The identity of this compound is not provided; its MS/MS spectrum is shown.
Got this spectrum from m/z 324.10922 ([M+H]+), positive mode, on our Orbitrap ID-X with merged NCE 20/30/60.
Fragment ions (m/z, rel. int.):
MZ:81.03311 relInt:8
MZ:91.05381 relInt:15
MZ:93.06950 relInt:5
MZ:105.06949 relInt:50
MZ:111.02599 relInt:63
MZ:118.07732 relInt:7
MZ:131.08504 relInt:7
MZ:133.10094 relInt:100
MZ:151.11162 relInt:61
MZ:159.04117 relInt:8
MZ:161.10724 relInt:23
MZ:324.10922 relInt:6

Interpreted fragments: 133.10094 C10H13+, 118.07732 C9H10+, 111.02599 C6H7S+
Provide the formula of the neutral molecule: C16H21NO2S2
List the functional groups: sulfonamide, benzene ring, thiophene
Any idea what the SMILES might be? Cc1cc(C)c(C)c(S(=O)(=O)NCCc2ccsc2)c1C
